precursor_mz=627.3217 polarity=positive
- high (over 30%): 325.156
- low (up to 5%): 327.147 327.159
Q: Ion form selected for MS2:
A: [2M+Na]+
Q: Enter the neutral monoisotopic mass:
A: 302.1664
Q: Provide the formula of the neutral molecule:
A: C14H26N2O3S
Q: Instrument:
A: Bruker timsTOF Pro 2
Q: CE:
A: 20 eV
Q: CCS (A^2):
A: 241.6
